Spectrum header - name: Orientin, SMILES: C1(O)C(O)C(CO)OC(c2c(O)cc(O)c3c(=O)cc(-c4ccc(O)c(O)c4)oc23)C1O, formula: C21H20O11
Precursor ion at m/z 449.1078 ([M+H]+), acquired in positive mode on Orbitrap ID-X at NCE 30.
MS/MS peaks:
high [above 30% of base peak]: 299.055 [C16H11O6+], 329.065 [C17H13O7+], 353.066 [C19H13O7+], 383.076 [C20H15O8+], 413.087 [C21H17O9+], 431.097 [C21H19O10+]
mid [5-30%]: 395.076 [C21H15O8+], 449.108 [C21H21O11+]
